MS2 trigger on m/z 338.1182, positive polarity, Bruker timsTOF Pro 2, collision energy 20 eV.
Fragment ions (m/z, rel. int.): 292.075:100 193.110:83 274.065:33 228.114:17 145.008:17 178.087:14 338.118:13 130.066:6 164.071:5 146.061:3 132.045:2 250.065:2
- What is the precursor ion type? [M+H]+
- Neutral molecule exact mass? 337.1096
- formula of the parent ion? C15H20N3O4S+
- Calculated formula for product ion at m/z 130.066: C9H8N+
- Formula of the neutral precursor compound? C15H19N3O4S
- List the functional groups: ester, aniline nitrogen, sulfonamide, benzene ring, imidazole
- Proposed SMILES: CCOC(=O)c1ccccc1N(CC)S(=O)(=O)c1cn(C)cn1
